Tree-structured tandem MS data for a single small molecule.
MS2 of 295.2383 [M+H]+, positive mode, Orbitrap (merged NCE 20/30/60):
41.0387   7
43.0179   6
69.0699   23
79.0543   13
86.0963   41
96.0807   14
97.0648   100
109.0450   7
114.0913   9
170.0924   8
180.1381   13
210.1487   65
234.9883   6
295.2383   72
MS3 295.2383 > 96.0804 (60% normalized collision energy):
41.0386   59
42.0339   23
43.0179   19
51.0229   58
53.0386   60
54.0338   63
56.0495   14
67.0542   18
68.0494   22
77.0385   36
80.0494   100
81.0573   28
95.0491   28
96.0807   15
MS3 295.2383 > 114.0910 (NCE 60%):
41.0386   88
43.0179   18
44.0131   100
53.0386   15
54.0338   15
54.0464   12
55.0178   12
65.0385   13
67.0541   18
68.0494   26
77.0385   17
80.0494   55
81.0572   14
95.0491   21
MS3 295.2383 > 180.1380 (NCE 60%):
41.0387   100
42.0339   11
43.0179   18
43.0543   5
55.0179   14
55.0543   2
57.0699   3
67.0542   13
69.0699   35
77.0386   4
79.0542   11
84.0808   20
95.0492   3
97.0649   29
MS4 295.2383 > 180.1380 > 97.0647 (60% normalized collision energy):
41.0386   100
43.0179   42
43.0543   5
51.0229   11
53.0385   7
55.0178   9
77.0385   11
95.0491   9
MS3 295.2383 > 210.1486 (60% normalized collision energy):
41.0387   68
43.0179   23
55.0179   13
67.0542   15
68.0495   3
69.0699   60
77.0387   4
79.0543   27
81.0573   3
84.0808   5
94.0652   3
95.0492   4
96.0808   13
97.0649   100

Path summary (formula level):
C17H31N2O2+ -(C11H21NO2)-> C6H10N+
C17H31N2O2+ -(C11H19NO)-> C6H12NO+
C17H31N2O2+ -(C6H13NO)-> C11H18NO+ -(C5H9N)-> C6H9O+
C17H31N2O2+ -(C5H11N)-> C12H20NO2+
Identify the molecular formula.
C17H30N2O2
What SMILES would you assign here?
CC1(C)CC1C(=O)NCC1(N2CCCCC2)CCOCC1
